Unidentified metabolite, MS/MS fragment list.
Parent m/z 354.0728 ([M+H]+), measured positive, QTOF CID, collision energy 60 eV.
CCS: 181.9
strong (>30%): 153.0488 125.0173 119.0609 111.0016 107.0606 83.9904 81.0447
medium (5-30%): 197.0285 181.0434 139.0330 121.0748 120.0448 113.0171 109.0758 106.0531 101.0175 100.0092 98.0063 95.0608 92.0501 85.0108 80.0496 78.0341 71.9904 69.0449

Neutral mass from [M+H]+: 354.0728 - 1.0073 = 353.0655 Da.
Accurate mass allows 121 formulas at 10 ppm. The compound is C15H13F2N3O3S (+2.7 ppm, 10 rings plus double bonds).
Explaining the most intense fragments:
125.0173 C5H5N2S+, loss of C10H9F2NO3
111.0016 C4H3N2S+, loss of C11H11F2NO3
107.0606 C6H7N2+, loss of C9H7F2NO3S
106.0531 C6H6N2+, loss of C9H8F2NO3S
98.0063 C4H4NS+, loss of C11H10F2N2O3
83.9904 C3H2NS+, loss of C12H12F2N2O3
81.0447 C4H5N2+, loss of C11H9F2NO3S
80.0496 C5H6N+, loss of C10H8F2N2O3S
69.0449 C3H5N2+, loss of C12H9F2NO3S
Bond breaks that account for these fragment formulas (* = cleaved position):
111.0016 *CSc1nccn1*
107.0606 *c1nccn1C1CC1
106.0531 *c1nccn1C1CC1
69.0449 *c1nccn1*
These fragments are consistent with 2-[(1-cyclopropyl-1H-imidazol-2-yl)sulfanyl]-N-(2,2-difluoro-1,3-dioxaindan-5-yl)acetamide, C15H13F2N3O3S (S(CC(=O)Nc1ccc2c(c1)OC(F)(F)O2)c1nccn1C1CC1).
